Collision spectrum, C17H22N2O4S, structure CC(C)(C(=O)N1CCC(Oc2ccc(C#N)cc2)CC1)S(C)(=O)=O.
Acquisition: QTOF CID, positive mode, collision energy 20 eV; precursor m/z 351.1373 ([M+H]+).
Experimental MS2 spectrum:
[271.144, 100%] [C16H19N2O2+] [351.137, 86%] [C17H23N2O4S+] [243.149, 74%] [C15H19N2O+] [272.151, 68%] [C16H20N2O2+] [178.054, 68%] [C6H12NO3S+] [232.101, 65%] [C10H18NO3S+] [166.054, 40%] [C5H12NO3S+] [201.103, 30%] [C12H13N2O+]
CCS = 187.3
